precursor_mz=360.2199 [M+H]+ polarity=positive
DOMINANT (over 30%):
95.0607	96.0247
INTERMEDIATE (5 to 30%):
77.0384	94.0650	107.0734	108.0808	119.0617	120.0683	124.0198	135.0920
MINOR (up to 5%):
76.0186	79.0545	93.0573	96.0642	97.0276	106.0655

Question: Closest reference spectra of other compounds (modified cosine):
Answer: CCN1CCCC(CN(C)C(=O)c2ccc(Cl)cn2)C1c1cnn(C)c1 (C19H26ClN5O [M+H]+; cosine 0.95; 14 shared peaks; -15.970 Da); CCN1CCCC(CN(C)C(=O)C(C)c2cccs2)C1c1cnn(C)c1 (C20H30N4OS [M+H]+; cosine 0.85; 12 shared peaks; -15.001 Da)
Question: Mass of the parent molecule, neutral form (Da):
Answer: 359.2121
Question: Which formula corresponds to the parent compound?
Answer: C19H26FN5O
Question: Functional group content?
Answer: amide, tertiary amine, pyridine, piperidine, pyrazole, aryl fluoride
Question: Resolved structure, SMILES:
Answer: C1(c2cnn(C)c2)C(CN(C)C(=O)c2ccc(F)cn2)CCCN1CC
Question: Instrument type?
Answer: Bruker timsTOF Pro 2
Question: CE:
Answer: 60 eV
Question: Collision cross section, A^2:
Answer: 185.7
